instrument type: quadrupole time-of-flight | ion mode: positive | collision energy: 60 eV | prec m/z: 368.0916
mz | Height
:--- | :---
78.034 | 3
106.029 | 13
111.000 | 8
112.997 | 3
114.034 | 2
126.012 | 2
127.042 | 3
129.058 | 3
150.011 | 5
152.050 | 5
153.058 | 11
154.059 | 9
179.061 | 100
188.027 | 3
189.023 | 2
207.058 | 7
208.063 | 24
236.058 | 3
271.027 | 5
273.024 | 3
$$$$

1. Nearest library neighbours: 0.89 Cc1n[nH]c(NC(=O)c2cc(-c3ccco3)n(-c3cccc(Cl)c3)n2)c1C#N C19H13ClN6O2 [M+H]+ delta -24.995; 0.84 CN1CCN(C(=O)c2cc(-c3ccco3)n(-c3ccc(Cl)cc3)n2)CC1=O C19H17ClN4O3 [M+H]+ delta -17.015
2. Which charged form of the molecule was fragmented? [M+H]+
3. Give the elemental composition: C18H14ClN5O2
4. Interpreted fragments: 271.027 C14H8ClN2O2+; 179.061 C12H7N2+; 111.000 C6H4Cl+
5. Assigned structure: Cn1ccc(NC(=O)c2cc(-c3ccco3)n(-c3ccc(Cl)cc3)n2)n1
